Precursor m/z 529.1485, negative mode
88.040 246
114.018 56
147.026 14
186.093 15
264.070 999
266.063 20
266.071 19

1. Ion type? [2M-H]-
2. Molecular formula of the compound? C13H15NO3S
3. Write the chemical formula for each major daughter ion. 264.070 C13H14NO3S-, 114.018 C4H4NO3-, 88.040 C3H6NO2-
4. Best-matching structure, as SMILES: CC(NC(=O)C1SCCc2ccccc21)C(=O)O
5. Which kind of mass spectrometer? Bruker timsTOF Pro 2
6. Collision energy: stepped 20/40/60 eV
7. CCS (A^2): 221.9
